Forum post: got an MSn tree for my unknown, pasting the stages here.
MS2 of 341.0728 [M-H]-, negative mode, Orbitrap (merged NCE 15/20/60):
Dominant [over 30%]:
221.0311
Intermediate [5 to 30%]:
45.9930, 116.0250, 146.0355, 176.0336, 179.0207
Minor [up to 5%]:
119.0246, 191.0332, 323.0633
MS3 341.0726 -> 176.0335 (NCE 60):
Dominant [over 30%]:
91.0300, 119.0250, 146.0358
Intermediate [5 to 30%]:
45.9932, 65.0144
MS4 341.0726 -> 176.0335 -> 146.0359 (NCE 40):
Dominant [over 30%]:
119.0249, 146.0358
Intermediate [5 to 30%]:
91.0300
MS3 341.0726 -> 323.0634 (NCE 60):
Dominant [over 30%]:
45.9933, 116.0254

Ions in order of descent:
C12H13N4O8- -(C5H9O6)-> C7H4N4O2- -(NO)-> C7H4N3O-
C12H13N4O8- -(H2O)-> C12H11N4O7-
{"formula": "C12H14N4O8", "class": "Benzoxadiazoles", "smiles": "O=CC(Nc1ccc([N+](=O)[O-])c2nonc12)C(O)C(O)C(O)CO", "name": "2-NBDG"}
